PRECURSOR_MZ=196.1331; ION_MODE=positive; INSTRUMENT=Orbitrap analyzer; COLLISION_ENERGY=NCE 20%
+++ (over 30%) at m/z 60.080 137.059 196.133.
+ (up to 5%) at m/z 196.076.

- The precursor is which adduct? [M]+
- Which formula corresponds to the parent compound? C11H18NO2+
- Is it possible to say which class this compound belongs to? Phenols
- Identify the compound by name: Coryneine
- Inferred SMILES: C[N+](C)(C)CCc1ccc(O)c(O)c1
